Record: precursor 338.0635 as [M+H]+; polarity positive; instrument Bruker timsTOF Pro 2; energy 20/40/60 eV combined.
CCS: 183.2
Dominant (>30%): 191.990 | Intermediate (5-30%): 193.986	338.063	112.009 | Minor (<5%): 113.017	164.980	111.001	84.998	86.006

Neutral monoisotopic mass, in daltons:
337.0555
Write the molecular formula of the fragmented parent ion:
C14H16N3O3S2+
Can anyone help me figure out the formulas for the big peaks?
164.980 C3H5N2O2S2+; 113.017 C4H5N2S+; 112.009 C4H4N2S+; 111.001 C4H3N2S+
What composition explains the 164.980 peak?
C3H5N2O2S2+
The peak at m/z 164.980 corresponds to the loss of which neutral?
C11H11NO
What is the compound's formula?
C14H15N3O3S2
What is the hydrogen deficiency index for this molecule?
9
List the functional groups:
phenol; sulfonamide; benzene ring; thiazole
Deduced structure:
NS(=O)(=O)c1cnc(N2CC=C(c3ccc(O)cc3)CC2)s1
